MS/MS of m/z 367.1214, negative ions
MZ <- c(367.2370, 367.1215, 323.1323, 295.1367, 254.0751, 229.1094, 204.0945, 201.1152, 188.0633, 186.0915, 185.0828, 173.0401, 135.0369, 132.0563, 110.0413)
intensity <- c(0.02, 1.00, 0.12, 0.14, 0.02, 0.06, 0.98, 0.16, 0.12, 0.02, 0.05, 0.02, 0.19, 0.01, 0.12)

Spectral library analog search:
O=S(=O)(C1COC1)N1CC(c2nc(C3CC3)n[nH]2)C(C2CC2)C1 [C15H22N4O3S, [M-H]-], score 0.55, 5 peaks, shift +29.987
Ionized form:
[M-H]-
Formulas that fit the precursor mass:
C19H17FN4O3 (+0.6 ppm), C14H18ClFN8O (+2.9 ppm), C16H24ClF3N2S (-3.8 ppm); 104 CHNOPSFCl formulas within 10 ppm
What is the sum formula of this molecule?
C19H17FN4O3
Interpreted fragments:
323.1323 C18H16FN4O-; 295.1367 C17H16FN4-; 229.1094 C12H13N4O-; 204.0945 C11H11FN3-; 188.0633 C10H7FN3-
Connectivity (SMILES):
CC(C)c1nc(C(=O)Nc2ccccc2C(=O)O)nn1-c1cccc(F)c1
Instrument:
Bruker timsTOF Pro 2
Collision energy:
20/40/60 eV combined
CCS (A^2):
196.4
